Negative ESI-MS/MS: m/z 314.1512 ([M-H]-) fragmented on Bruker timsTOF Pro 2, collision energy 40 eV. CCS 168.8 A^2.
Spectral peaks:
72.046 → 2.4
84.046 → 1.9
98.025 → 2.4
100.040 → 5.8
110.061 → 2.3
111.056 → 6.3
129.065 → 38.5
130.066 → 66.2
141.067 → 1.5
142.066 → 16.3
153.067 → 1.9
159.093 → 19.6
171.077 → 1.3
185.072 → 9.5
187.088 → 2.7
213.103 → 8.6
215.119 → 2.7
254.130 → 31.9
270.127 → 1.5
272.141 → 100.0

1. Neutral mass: 315.1583
2. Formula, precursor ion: C17H20N3O3-
3. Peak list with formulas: 272.141 C15H18N3O2-, 254.130 C15H16N3O-, 159.093 C10H11N2-, 130.066 C9H8N-, 129.065 C5H9N2O2-
4. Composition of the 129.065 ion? C5H9N2O2-
5. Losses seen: C2H2O (ketene) to 272.141
6. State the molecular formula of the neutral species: C17H21N3O3
7. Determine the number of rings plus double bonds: 9
8. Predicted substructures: amide, alcohol, benzene ring, indole, pyrrolidine
9. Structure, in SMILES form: CC(=O)N1CC(O)CC1C(=O)NCCc1cccc2[nH]ccc12
